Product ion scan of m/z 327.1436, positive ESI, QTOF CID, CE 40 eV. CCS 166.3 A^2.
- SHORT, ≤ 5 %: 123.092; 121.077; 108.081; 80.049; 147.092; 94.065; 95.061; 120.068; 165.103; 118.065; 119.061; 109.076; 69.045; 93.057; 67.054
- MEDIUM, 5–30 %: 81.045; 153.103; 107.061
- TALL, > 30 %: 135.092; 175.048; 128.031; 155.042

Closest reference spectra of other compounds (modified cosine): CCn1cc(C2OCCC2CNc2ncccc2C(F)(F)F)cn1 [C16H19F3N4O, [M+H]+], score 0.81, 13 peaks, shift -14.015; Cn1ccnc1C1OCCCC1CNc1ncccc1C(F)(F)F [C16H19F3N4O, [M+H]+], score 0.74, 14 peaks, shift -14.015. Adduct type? [M+H]+. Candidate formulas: C11H19N8O2P (-1.6 ppm), C10H23N4O6P (+2.5 ppm), C15H17F3N4O (+2.7 ppm), C14H28Cl2N2S (+4.0 ppm), C10H18N10OS (-6.9 ppm); 47 CHNOPSFCl formulas within 10 ppm. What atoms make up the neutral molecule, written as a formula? C15H17F3N4O. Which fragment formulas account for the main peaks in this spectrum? 175.048 C7H6F3N2+; 135.092 C8H11N2+; 128.031 C6H4F2N+. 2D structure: FC(F)(F)c1cccnc1NCC1CCCOC1c1ccn[nH]1.
